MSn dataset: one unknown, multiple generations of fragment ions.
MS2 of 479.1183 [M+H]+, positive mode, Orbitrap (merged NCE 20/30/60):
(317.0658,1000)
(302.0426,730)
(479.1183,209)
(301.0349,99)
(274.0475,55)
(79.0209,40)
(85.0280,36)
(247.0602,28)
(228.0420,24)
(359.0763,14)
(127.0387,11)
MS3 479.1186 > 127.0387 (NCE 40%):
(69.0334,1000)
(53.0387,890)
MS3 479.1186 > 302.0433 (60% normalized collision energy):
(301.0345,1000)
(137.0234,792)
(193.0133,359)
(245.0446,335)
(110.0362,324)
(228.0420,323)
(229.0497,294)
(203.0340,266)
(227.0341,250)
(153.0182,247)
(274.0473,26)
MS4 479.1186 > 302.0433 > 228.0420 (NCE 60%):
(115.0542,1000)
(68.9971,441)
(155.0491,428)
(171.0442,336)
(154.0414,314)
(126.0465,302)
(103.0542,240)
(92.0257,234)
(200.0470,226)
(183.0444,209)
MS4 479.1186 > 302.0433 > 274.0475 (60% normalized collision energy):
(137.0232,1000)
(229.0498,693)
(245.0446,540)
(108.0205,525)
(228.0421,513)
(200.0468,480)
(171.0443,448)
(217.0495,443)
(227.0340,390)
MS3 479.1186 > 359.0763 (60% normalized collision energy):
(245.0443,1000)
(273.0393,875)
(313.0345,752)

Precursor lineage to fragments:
C22H23O12+ -(C16H16O9)-> C6H7O3+
C22H23O12+ -(C7H13O5)-> C15H10O7+ -(CO)-> C14H10O6+
C22H23O12+ -(C4H8O4)-> C18H15O8+
- Chemical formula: C22H22O12
- Class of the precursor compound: Flavonoid glycosides
- SMILES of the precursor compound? COc1c(-c2ccc(O)c(OC3OC(CO)C(O)C(O)C3O)c2)oc2cc(O)cc(O)c2c1=O
